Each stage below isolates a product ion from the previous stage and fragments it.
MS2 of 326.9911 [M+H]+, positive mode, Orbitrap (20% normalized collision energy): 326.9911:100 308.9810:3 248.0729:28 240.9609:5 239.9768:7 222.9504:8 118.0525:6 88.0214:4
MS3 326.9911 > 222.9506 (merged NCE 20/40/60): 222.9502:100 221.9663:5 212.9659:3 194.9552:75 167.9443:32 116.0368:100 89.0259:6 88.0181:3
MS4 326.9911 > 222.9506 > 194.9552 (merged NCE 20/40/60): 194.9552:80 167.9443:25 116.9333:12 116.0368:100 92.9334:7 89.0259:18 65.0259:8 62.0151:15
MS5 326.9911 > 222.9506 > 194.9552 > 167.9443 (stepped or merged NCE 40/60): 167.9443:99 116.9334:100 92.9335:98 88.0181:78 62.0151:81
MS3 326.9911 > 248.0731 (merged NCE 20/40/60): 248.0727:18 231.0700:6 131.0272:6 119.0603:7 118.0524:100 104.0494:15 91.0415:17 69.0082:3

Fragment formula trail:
C11H12BrN4OS+ -(Br)-> C11H12N4OS+
Give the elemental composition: C11H11BrN4OS. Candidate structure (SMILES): CCSc1nc(=O)c(-c2cc(Br)ccc2N)n[nH]1.
